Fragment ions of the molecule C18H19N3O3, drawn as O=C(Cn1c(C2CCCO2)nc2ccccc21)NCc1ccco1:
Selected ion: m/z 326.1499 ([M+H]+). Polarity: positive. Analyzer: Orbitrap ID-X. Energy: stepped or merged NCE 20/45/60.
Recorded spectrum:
strong (>30%): 81.0332 326.1499
medium (5-30%): 53.0384 171.0916 256.1081
weak (<5%): 71.0489 119.0601 159.0914 183.0916 189.1022 201.1021 228.1132 258.1237 296.1395
